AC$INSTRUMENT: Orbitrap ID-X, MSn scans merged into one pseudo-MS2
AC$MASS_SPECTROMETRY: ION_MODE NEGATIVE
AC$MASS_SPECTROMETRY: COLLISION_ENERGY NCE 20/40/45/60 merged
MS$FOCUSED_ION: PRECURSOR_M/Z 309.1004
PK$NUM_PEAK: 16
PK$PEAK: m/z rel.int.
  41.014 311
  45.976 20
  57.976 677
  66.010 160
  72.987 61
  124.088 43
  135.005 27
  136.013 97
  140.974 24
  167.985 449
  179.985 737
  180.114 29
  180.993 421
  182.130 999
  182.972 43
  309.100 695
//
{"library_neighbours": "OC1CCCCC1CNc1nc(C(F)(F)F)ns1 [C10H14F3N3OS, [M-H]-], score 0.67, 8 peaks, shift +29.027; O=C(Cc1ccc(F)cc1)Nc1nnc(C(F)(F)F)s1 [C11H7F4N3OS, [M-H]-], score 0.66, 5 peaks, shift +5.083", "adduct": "[M-H]-", "neutral_mass": "310.1075", "formula": "C11H17F3N4OS", "smiles": "CC1(C)CN(CCNc2nc(C(F)(F)F)ns2)CCO1"}
